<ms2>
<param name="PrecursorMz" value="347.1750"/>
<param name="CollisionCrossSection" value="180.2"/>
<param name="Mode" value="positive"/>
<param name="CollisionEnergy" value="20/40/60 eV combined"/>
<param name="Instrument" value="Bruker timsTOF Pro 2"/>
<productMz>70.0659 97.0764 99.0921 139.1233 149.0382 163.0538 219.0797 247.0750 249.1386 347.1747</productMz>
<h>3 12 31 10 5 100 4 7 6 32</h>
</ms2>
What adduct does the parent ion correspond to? [M+H]+. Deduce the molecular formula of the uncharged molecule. C14H26N4O4S. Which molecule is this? 2-cyclopropyl-2-{4-[(4-methylpiperazin-1-yl)sulfonyl]piperazin-1-yl}acetic acid. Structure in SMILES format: CN1CCN(S(=O)(=O)N2CCN(C(C(=O)O)C3CC3)CC2)CC1.
